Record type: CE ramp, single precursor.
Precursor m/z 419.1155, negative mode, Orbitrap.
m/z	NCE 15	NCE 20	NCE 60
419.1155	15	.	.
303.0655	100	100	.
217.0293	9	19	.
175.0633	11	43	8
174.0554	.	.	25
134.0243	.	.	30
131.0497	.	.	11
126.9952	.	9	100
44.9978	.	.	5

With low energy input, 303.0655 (C16H14ClNO3-) is the prominent product ion; with high energy input, 126.9952 (C6H4ClO-) is.
How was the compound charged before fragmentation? [M-H]-
Which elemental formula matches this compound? C24H21ClN2O3
Putative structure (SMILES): CC(C)(Oc1ccc(Cl)cc1)C(=O)Nc1ccc(OCc2ccc(C#N)cc2)cc1
Compound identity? AMPK activator 4
